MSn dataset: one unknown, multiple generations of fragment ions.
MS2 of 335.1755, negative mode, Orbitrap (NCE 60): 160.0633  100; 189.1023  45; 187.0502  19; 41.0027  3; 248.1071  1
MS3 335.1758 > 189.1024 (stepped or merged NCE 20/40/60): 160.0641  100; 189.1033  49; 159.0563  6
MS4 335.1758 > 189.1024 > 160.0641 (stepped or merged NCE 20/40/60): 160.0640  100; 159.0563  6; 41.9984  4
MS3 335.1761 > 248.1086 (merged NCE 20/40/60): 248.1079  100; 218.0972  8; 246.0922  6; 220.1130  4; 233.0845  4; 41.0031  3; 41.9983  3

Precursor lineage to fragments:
C21H23N2O2- -(C10H10O)-> C11H13N2O- -(C2H5)-> C9H8N2O-
C21H23N2O2- -(C4H9NO)-> C17H14NO-
Question: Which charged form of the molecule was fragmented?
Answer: [M-H]-
Question: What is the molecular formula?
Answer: C21H24N2O2
Question: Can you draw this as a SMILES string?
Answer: CCN1C(=O)CCc2cc(NC(=O)CCCc3ccccc3)ccc21
